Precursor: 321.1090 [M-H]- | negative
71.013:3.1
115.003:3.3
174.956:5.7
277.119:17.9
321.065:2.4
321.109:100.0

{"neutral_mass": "322.1165", "formula": "C15H18N2O6", "smiles": "N1(C(=O)OC)CCCc2cc(NC(=O)COCC(=O)O)ccc21", "name": "(2-{[1-(methoxycarbonyl)-1,2,3,4-tetrahydroquinolin-6-yl]amino}-2-oxoethoxy)acetic acid", "instrument": "Orbitrap ID-X", "collision_energy": "20% (normalized)"}
